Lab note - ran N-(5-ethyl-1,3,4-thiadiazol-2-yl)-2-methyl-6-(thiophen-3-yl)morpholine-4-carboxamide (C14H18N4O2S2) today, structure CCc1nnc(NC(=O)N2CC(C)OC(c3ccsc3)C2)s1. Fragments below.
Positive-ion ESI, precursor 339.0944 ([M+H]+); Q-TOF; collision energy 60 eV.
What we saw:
strong (>30%): 69.0086 [C2HN2O+] 113.0172 [C4H5N2S+] 156.0232 [C5H6N3OS+]
medium (5-30%): 85.9695 88.0218 97.0110 [C5H5S+] 99.0265 [C5H7S+] 100.9808
Collision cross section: 179.7
